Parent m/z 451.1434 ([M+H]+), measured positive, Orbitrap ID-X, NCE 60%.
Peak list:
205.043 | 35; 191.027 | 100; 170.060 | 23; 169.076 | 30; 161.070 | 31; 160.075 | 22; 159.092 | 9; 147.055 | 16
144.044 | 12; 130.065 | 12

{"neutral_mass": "450.1362", "formula": "C23H22N4O4S", "fragments": "205.043 C10H9N2OS+; 191.027 C9H7N2OS+; 161.070 C9H9N2O+", "rdbe": "15", "name": "methyl rac-(2S)-3-(1H-indol-3-yl)-2-[[2-[(4-oxo-3H-quinazolin-2-yl)methylsulfanyl]acetyl]amino]propanoate", "smiles": "COC(=O)C(Cc1c[nH]c2ccccc12)NC(=O)CSCc1nc(=O)c2ccccc2[nH]1"}
